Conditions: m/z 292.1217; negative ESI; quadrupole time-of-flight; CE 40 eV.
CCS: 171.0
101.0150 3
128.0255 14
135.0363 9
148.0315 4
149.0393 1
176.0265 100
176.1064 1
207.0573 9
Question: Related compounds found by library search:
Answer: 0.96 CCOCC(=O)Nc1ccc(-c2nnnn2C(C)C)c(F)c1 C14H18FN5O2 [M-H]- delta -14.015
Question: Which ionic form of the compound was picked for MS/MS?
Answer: [M-H]-
Question: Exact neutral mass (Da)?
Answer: 293.1288
Question: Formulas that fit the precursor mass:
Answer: C13H16FN5O2 (+0.6 ppm), C8H19F4N5S (-2.6 ppm), C10H20ClF4N3 (+2.7 ppm); 23 CHNOPSFCl formulas within 10 ppm
Question: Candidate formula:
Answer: C13H16FN5O2
Question: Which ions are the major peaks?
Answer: 148.0315 C7H3FN3-
Question: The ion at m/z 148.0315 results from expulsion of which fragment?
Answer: C6H12N2O2
Question: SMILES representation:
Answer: COCC(=O)Nc1ccc(-c2nnnn2C(C)C)c(F)c1
